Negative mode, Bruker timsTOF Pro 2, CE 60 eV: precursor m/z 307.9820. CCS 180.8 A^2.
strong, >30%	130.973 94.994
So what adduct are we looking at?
[M-H]-
Neutral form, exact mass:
308.9896
What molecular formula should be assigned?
C10H12ClNO4S2
Determine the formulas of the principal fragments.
130.973 C5H4ClS-, 94.994 C5H3S-
Functional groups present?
carboxylic acid; sulfonamide; thiophene; aryl chloride
Structure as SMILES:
Cc1cc(S(=O)(=O)NC2CC(C(=O)O)C2)sc1Cl
Name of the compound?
3-(5-chloro-4-methylthiophene-2-sulfonamido)cyclobutane-1-carboxylic acid
